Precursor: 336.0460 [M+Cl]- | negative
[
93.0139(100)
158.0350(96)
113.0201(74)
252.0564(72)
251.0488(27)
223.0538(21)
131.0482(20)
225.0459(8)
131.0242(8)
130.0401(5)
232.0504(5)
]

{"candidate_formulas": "C11H16ClN5OS (+0.6 ppm), C13H13F2NO5 (+1.4 ppm), C10H14F3NO6 (-2.4 ppm), C14H9F2N5O (-3.0 ppm); 22 CHNOPSFCl formulas within 5 ppm", "formula": "C14H9F2N5O", "fragments": "130.0401 C7H4N3-; 113.0201 C6H3F2-; 93.0139 C6H2F-", "groups": "amide; benzene ring; aryl fluoride", "name": "2,4-difluoro-N-[4-(1H-tetrazol-1-yl)phenyl]benzamide", "smiles": "O=C(Nc1ccc(-n2cnnn2)cc1)c1ccc(F)cc1F", "instrument": "Orbitrap ID-X", "collision_energy": "NCE 60%"}
